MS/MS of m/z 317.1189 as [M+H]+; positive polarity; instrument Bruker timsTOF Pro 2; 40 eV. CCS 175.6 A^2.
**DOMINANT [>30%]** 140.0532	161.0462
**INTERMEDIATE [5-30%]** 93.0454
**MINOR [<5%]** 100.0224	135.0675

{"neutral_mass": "316.1106", "formula": "C14H16N6OS", "rdbe": "10", "groups": "urea; pyridine; thiazole", "smiles": "n1c(C)csc1C(C)(C)NC(=O)Nc1nnc2ccccn12"}
